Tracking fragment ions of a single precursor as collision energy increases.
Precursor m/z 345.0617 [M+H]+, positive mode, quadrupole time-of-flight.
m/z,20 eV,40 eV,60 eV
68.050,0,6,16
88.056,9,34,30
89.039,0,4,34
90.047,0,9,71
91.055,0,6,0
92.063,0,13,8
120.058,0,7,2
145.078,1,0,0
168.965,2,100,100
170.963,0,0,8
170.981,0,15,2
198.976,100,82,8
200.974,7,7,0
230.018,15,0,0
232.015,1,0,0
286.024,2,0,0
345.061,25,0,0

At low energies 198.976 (C8H8BrO+) dominates the spectrum; 168.965 (C7H6Br+) does so at high energies.
- For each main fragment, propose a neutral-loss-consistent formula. 230.018 C9H13BrNO+, 198.976 C8H8BrO+, 170.981 C7H8Br+, 168.965 C7H6Br+, 92.063 C7H8+, 90.047 C7H6+, 89.039 C7H5+, 88.056 C4H7FN+
- Anyone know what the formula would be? C14H18BrFN2O2
- Structure, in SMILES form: COc1ccc(Br)cc1CN(C)C(=O)C1CC(F)CN1
